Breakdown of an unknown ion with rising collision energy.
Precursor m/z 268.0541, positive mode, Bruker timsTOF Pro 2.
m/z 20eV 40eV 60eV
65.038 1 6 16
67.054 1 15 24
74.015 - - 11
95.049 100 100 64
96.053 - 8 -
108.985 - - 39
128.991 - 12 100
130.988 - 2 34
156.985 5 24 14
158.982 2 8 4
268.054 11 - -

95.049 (C6H7O+) dominates at low energy and 128.991 (C6H3ClF+) at high energy.
Determine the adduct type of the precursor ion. [M+H-H2O]+
Annotate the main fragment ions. 156.985 C7H3ClFO+, 128.991 C6H3ClF+, 95.049 C6H7O+, 74.015 C6H2+, 67.054 C5H7+, 65.038 C5H5+
Top-ranked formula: C13H13ClFNO3
Resolved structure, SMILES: O=C(NC1CCCC1C(=O)O)c1ccc(F)c(Cl)c1
